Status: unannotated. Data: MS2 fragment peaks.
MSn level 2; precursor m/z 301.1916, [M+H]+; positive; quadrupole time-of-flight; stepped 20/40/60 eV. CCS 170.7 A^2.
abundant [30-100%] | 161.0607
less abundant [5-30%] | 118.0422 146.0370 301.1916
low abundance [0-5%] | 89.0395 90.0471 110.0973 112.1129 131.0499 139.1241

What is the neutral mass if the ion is [M+H]+? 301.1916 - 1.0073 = 300.1843 Da.
Taking C18H24N2O2 from the 17 candidates at 10 ppm (+1.8 ppm error, RDBE 8).
Fragment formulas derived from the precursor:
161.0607 C10H9O2+, loss of C8H16N2
146.0370 C9H6O2+, loss of C9H19N2
118.0422 C8H6O+, loss of C10H19N2O
Here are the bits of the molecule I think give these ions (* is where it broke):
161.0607 *Cc1cc2cc(OC)ccc2o1
146.0370 *c1cc2cc(OC)ccc2o1
118.0422 *c1ccc2oc(*)cc2c1
Verdict: [(1-cyclopropylpyrrolidin-3-yl)methyl][(5-methoxy-1-benzofuran-2-yl)methyl]amine, formula C18H24N2O2, SMILES c1c(CNCC2CCN(C3CC3)C2)oc2ccc(OC)cc12.
